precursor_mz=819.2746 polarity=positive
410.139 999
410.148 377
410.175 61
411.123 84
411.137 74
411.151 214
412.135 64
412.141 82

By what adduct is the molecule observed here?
[2M+H]+
Top-ranked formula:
C19H19N7O2S
Instrument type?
Bruker timsTOF Pro 2
Which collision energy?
40 eV
CCS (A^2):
264.9
